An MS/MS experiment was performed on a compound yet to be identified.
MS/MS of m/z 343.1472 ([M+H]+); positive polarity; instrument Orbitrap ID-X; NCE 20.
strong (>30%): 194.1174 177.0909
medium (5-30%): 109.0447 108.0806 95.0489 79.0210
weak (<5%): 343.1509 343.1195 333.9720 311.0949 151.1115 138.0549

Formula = C19H22N2O2S
Smiles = CCCCOc1cccc(C(=O)NC(=S)Nc2ccc(C)cc2)c1
